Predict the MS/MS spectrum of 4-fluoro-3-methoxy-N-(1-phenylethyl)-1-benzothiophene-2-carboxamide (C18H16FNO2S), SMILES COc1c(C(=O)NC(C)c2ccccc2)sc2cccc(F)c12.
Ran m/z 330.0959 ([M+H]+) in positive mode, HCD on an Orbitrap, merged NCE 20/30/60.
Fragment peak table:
>30%: 226.0340 209.0068 105.0697. 5-30%: 211.9938 330.0969 79.0540 103.0539. <5%: 193.9833 109.0446 153.0165 178.9960 95.0489.
